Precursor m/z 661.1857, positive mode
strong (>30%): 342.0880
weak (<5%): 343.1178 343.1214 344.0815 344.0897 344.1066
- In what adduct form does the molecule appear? [2M+Na]+
- Calculate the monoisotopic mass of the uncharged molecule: 319.0991
- Which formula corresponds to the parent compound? C15H17N3O3S
- Instrument: Bruker timsTOF Pro 2
- Collision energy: 40 eV
- Collision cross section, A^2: 238.8
